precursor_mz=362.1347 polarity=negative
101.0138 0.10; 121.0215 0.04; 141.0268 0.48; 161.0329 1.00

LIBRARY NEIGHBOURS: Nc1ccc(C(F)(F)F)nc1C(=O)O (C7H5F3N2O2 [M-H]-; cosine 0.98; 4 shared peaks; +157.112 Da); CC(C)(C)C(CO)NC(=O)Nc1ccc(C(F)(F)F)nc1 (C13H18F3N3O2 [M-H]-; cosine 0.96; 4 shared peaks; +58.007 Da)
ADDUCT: [M+HCOO]-
CANDIDATE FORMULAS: C11H20ClN7O2 (-0.6 ppm), C12H23F3NO3P (-0.8 ppm), C16H19N3O4 (-3.3 ppm), C14H18F3N3O2 (+4.4 ppm), C11H22F3N3O2S (-6.3 ppm); 40 CHNOPSFCl formulas within 10 ppm
FORMULA: C14H18F3N3O2
GROUPS: alcohol; urea; pyridine; trifluoromethyl
SMILES: O=C(NCC1CCCCC1O)Nc1ccc(C(F)(F)F)nc1
INSTRUMENT: Bruker timsTOF Pro 2
COLLISION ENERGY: 60 eV
CCS: 251.8
